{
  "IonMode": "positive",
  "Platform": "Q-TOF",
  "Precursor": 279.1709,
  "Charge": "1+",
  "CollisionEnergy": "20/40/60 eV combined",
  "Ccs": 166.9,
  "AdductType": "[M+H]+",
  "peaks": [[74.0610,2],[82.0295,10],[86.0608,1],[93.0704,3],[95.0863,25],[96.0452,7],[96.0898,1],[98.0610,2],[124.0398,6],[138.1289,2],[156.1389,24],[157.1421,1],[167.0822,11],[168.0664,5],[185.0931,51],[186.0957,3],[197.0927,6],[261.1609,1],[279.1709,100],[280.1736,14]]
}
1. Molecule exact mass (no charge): 278.1630
2. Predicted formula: C15H22N2O3
3. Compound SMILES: Cc1cc(CC(=O)N2CCOC3(CCCCC3)C2)on1
